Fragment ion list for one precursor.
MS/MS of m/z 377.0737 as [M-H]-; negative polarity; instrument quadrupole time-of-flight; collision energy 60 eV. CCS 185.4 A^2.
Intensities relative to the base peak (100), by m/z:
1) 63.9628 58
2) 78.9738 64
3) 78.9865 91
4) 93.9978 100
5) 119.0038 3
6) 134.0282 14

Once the [M-H]- adduct is accounted for, M = 377.0737 + 1.0073 = 378.0810 Da.
167 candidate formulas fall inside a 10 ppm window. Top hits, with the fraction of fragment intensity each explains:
C10H19N8O2PS2 -0.1 ppm, 100%
C13H16F2N4O5S +0.1 ppm, 100%
C18H19ClN2O3S +1.3 ppm, 100%
Peak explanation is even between C18H19ClN2O3S and C10H19N8O2PS2. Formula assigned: C18H19ClN2O3S (+1.3 ppm, RDBE 10).
Fragment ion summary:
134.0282 C4H8NO2S-, loss of C14H10ClNO
93.9978 CH4NO2S-, loss of C17H14ClNO
78.9865 CH3O2S-, loss of C17H15ClN2O
78.9738 HNO2S-, loss of C18H17ClNO
63.9628 O2S-, loss of C18H18ClN2O
Answer: C18H19ClN2O3S, CS(=O)(=O)NC1CCN(C(=O)c2cc(-c3ccccc3)ccc2Cl)C1
A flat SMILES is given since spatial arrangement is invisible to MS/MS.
